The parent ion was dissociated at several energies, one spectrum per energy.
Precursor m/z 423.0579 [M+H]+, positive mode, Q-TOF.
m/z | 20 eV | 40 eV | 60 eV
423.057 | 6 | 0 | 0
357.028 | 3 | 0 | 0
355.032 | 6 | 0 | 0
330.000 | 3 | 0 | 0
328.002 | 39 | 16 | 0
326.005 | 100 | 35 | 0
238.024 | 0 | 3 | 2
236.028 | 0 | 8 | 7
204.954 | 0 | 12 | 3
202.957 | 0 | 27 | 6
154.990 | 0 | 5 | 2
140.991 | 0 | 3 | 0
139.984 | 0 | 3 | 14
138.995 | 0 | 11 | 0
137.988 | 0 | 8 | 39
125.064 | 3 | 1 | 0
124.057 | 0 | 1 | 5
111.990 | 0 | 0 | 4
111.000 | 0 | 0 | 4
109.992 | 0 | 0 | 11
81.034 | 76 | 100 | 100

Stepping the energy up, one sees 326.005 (C14H10ClFNO3S+) lose its lead to 81.034 (C5H5O+).
fragments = 326.005 C14H10ClFNO3S+, 81.034 C5H5O+
formula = C19H16ClFN2O4S
smiles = CN(c1ccc(F)cc1)S(=O)(=O)c1ccc(Cl)c(C(=O)NCc2ccco2)c1
